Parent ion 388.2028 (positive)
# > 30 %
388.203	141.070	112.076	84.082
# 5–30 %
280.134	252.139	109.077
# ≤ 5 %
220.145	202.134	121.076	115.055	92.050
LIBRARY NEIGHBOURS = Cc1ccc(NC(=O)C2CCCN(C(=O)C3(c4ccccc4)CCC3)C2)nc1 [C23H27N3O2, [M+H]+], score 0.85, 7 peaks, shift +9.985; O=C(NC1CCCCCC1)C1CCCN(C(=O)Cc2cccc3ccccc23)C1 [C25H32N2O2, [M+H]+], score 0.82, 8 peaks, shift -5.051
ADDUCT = [M+H]+
FORMULA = C24H25N3O2
FRAGMENTS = 141.070 C11H9+, 112.076 C6H10NO+, 84.082 C5H10N+
SMILES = O=C(Cc1cccc2ccccc12)N1CCCC(C(=O)Nc2cccc(C)n2)C1
INSTRUMENT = Bruker timsTOF Pro 2
COLLISION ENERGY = stepped 20/40/60 eV
CCS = 182.4
